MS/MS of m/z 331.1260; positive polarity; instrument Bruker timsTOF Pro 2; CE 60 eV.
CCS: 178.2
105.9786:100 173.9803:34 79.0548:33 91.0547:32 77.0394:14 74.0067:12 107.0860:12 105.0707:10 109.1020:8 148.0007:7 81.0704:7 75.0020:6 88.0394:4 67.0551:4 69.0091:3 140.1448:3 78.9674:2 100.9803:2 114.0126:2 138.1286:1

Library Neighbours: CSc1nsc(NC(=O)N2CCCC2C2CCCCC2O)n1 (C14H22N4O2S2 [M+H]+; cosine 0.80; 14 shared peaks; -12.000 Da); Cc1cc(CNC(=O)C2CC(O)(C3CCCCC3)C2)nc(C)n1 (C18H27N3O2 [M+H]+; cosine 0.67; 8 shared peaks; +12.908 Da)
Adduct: [M+H]+
Candidate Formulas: C13H22N4O2S2 (+0.9 ppm), C21H18N2S (-1.0 ppm), C8H17F3N8OS (-3.3 ppm), C9H22N4O7S (-6.7 ppm); 65 CHNOPSFCl formulas within 10 ppm
Formula: C13H22N4O2S2
Fragments: 173.9803 C4H4N3OS2+; 148.0007 C3H6N3S2+; 109.1020 C8H13+; 107.0860 C8H11+; 79.0548 C6H7+
Smiles: N(C(=O)N(C)CC1(O)CCCCCC1)c1nc(SC)ns1
